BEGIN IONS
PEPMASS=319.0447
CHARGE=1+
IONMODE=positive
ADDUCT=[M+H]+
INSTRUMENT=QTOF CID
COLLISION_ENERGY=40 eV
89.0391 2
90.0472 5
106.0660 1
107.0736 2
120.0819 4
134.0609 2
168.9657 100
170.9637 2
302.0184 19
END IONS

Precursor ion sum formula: C15H16BrN2O+. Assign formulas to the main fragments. 302.0184 C15H13BrNO+; 168.9657 C7H6Br+; 120.0819 C8H10N+; 90.0472 C7H6+. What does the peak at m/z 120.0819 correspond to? C8H10N+. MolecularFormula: C15H15BrN2O. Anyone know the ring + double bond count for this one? 9. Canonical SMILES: c1(NCc2cccc(Br)c2)ccc(C(N)=O)c(C)c1.
